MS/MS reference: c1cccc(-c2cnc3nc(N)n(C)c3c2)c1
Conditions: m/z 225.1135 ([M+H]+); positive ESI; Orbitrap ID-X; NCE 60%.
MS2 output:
- Big peaks (> 30 %): 210.090 [C12H10N4+]; 225.114 [C13H13N4+]
- Mid-size peaks (5–30 %): 140.049; 157.076; 168.068; 209.082 [C12H9N4+]
- Small peaks (≤ 5 %): 42.034; 115.054; 130.065; 142.065; 143.073; 154.065; 167.060; 181.076; 183.079; 208.087 [C13H10N3+]
